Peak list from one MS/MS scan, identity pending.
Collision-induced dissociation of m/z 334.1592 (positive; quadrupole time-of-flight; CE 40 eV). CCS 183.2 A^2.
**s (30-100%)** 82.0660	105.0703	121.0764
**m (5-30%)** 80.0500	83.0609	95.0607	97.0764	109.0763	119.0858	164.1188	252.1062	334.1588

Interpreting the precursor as [M+H]+ gives M = 334.1592 - 1.0073, i.e. 333.1519 Da.
formula_candidates=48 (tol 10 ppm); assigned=C17H23N3O2S; error=+2.5 ppm; rdbe=8
Formulas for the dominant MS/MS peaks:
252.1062 C13H18NO2S+, loss of C4H6N2
164.1188 C9H14N3+, loss of C8H10O2S
121.0764 C7H9N2+, loss of C10H15NO2S
109.0763 C6H9N2+, loss of C11H15NO2S
105.0703 C8H9+, loss of C9H15N3O2S
95.0607 C5H7N2+, loss of C12H17NO2S
83.0609 C4H7N2+, loss of C13H17NO2S
82.0660 C5H8N+, loss of C12H16N2O2S
80.0500 C5H6N+, loss of C12H18N2O2S
Assigned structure Cc1ccc(C)c(S(=O)(=O)CCN2CC(n3cc(C)cn3)C2)c1; molecular formula C17H23N3O2S.
